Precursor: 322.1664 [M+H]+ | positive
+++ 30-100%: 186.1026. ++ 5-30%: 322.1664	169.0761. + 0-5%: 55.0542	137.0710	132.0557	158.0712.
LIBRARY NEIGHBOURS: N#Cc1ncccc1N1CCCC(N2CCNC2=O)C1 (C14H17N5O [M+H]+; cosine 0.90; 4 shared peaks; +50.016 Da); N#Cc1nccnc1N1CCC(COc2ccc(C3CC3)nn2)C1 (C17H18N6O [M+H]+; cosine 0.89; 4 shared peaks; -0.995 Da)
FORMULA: C18H19N5O
PRECURSOR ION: C18H20N5O+
RDBE: 12
SMILES: N#Cc1ccncc1N1CCC(COc2ccc(C3CC3)nn2)C1
INSTRUMENT: Orbitrap ID-X
COLLISION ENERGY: NCE 30%
